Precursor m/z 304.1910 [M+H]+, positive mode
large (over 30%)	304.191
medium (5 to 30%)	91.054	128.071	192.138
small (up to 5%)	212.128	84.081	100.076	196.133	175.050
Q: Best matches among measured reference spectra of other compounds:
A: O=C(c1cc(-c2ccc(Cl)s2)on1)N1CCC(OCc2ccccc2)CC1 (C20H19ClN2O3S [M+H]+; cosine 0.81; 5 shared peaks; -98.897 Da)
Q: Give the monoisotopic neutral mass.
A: 303.1834
Q: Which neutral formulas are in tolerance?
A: C18H25NO3 (+0.9 ppm), C16H27F2NS (+1.6 ppm), C15H26FNO4 (-2.8 ppm); 7 CHNOPSFCl formulas within 5 ppm
Q: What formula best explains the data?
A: C18H25NO3
Q: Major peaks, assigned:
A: 212.128 C11H18NO3+; 192.138 C12H18NO+; 128.071 C6H10NO2+; 91.054 C7H7+; 84.081 C5H10N+
Q: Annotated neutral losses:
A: C7H8 (toluene) to 212.128
Q: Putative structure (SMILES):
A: C1OCCCC1C(=O)N1CCC(OCc2ccccc2)CC1
Q: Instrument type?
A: Orbitrap ID-X
Q: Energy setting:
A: NCE 15%
